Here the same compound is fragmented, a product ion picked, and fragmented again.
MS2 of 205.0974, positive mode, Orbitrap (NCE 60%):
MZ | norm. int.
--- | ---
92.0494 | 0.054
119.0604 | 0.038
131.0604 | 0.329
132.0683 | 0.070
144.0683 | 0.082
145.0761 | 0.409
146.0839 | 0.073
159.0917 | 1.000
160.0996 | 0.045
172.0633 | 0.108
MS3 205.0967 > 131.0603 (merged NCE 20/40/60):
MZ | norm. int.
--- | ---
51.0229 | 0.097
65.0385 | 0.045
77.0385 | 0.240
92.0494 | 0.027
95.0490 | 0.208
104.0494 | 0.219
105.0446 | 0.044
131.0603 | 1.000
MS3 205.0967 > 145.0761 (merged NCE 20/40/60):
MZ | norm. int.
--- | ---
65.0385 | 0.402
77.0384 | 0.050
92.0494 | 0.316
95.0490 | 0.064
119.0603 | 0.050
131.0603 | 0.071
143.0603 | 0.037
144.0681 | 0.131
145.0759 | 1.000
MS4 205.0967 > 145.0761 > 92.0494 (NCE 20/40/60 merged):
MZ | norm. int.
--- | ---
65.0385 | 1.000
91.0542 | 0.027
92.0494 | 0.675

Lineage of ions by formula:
C11H13N2O2+ -(C3H6O2)-> C8H7N2+
C11H13N2O2+ -(C2H4O2)-> C9H9N2+ -(C3H3N)-> C6H6N+
1. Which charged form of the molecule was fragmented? [M+H]+
2. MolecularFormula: C11H12N2O2
3. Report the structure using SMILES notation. CCc1nc2ccccc2n1CC(=O)O
